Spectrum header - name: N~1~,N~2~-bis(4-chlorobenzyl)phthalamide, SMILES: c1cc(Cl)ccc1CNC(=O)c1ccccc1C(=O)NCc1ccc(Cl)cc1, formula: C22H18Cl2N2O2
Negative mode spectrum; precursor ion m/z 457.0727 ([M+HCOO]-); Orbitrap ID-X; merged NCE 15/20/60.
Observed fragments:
m/z | relative abundance
120.0444 | 4
135.9947 | 4
145.0157 | 21
166.0051 | 7
244.0515 | 12
270.0307 | 4
288.0412 | 4
411.0652 | 100
